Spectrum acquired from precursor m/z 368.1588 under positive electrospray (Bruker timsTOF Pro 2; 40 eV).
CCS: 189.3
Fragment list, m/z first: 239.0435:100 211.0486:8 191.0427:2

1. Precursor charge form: [M+H]+
2. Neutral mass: 367.1508
3. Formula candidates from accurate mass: C18H20F3N3O2 (+2.1 ppm), C12H23ClFN7O3 (-5.4 ppm), C11H25F4N5S2 (+7.6 ppm), C24H18FN3 (+8.3 ppm), C16H28F2NO2PS (-8.5 ppm); 77 CHNOPSFCl formulas within 10 ppm
4. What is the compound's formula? C18H20F3N3O2
5. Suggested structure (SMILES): C(F)(F)(F)c1ccn(-c2ccc(C(=O)N3CCCC(C)(O)CC3)cc2)n1
